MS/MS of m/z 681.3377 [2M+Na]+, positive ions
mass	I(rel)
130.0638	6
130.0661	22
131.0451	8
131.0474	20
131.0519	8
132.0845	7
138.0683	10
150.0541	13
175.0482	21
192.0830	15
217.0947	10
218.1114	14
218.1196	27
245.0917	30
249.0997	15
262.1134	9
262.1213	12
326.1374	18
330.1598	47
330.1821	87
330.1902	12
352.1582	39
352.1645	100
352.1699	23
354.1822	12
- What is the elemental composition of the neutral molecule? C18H23N3O3
- Main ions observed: 245.0917 C13H13N2O3+; 218.1196 C13H16NO2+; 150.0541 C8H8NO2+; 131.0474 C7H8NaO+; 130.0661 C9H8N+; 130.0638 C7H9NNa+
- Annotation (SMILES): CC(C)c1noc(COc2ccc(C(=O)NC3CCCC3)cc2)n1
- What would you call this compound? N-cyclopentyl-4-{[3-(propan-2-yl)-1,2,4-oxadiazol-5-yl]methoxy}benzamide
- Instrument: Bruker timsTOF Pro 2
- Which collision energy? 60 eV
- Collision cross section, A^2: 262.7
